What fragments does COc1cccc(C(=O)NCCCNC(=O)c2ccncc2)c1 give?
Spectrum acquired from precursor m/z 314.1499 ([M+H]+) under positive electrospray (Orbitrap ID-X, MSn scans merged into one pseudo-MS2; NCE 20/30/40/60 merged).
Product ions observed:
{"masses": [51.023, 63.023, 64.031, 77.038, 92.026, 95.049, 106.029, 107.049, 125.059, 135.044, 135.055, 314.150], "heights": [27, 26, 27, 28, 81, 75, 21, 26, 65, 100, 20, 42]}
